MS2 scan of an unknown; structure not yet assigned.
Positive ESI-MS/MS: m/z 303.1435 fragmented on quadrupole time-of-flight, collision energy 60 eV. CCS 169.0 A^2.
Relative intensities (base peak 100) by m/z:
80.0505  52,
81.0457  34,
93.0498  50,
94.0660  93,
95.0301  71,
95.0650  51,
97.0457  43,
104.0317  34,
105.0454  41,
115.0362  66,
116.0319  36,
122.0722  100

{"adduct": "[M+H]+", "formula": "C13H17F3N4O", "smiles": "Cc1cc(NCC23CNCC2(C(F)(F)F)C3)nc(CO)n1"}
